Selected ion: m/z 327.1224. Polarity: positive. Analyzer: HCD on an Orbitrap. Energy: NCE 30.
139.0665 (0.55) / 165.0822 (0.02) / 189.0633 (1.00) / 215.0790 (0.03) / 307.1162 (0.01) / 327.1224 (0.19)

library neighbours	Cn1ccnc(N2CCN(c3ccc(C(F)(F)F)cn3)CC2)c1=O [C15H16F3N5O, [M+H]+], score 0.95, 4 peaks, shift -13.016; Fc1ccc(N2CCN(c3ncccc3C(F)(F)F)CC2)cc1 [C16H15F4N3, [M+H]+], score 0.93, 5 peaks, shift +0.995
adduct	[M+H]+
formula	C15H14F4N4
smiles	Fc1ccc(N2CCN(c3ccc(C(F)(F)F)cn3)CC2)nc1
